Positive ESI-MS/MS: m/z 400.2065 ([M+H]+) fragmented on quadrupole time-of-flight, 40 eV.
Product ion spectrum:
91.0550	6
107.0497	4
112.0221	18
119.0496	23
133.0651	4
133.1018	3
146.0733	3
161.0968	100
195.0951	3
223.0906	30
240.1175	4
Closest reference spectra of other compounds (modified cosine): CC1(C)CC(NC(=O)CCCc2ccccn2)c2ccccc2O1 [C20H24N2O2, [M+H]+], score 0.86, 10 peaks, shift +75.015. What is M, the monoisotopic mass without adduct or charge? 399.1980. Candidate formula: C22H29N3O2S. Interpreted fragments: 223.0906 C11H15N2OS+, 161.0968 C11H13O+, 119.0496 C8H7O+, 112.0221 C5H6NS+, 91.0550 C7H7+. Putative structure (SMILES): Cc1nc(CN2CCC(C(=O)NC3CC(C)(C)Oc4ccccc43)CC2)cs1.
